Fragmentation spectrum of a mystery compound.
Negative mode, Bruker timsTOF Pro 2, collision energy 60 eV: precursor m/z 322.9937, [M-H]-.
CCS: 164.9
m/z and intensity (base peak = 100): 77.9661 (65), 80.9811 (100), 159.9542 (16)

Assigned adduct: [M-H]-. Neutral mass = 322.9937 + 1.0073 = 324.0010 Da.
Elemental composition C10H13ClN2O4S2 (+1.4 ppm, RDBE 5), picked from 107 formulas within 10 ppm.
Peak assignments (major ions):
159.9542 C4H2NO2S2-, loss of C6H10ClNO2
80.9811 C4HS-, loss of C6H11ClN2O4S
77.9661 NO2S-, loss of C10H12ClNO2S
Suggested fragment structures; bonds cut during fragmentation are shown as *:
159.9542 *c1cc(*)c(S(N)(=O)=O)s1
77.9661 *S(N)(=O)=O
Formula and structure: C10H13ClN2O4S2; NS(=O)(=O)c1sc(Cl)cc1C(=O)NCC1CCCO1
